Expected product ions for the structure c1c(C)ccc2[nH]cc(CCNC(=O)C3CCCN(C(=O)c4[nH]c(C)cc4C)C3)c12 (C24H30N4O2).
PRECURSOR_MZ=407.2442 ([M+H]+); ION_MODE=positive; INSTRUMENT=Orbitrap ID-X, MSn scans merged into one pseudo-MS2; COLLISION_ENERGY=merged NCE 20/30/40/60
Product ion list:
strong (>30%): 158.0964 286.1916
medium (5-30%): 56.0494 84.0807 112.0756 115.0542 143.0729 407.2439
weak (<5%): 117.0572 122.0599 129.1022 142.0651
